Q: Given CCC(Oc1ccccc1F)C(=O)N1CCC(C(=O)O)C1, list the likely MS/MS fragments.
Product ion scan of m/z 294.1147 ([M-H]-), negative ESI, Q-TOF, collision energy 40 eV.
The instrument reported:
strong (>30%): 111.0255
medium (5-30%): 107.0378 108.0460 110.0417 118.0298 146.0252 148.0773 176.0723
weak (<5%): 91.0196 92.0509 114.0561 201.0787
Ion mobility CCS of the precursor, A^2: 169.6
